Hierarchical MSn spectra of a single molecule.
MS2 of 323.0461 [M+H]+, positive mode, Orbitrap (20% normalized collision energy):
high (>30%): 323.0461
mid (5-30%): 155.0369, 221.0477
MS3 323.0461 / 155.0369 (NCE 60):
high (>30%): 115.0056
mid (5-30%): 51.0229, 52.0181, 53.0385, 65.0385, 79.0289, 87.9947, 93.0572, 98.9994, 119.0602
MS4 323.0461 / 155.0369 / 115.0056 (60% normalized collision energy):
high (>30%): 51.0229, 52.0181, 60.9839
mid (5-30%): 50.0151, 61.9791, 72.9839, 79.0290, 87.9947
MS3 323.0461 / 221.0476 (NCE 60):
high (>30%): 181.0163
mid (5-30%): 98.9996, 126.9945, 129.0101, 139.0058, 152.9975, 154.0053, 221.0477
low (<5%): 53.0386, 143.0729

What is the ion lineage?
C14H13Cl2N4O+, minus C7H5ClN2O gives C7H8ClN2+, minus C3H4 gives C4H4ClN2+
C14H13Cl2N4O+, minus C3H3ClN2 gives C11H10ClN2O+
Which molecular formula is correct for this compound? C14H12Cl2N4O. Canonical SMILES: Clc1ccc2oc(N3CC(Cn4cc(Cl)cn4)C3)nc2c1.
